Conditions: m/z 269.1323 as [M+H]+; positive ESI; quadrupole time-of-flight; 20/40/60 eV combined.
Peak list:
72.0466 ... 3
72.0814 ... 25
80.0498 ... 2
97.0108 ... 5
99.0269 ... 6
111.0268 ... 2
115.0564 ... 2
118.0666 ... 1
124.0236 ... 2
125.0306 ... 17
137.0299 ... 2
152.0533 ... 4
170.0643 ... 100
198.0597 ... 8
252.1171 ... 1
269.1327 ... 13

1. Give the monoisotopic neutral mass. 268.1245
2. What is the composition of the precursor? C13H21N2O2S+
3. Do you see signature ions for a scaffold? 72.0814 = valine immonium
4. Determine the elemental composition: C13H20N2O2S
5. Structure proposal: c1(C2CN(C(=O)C(N)C(C)C)CCO2)cccs1
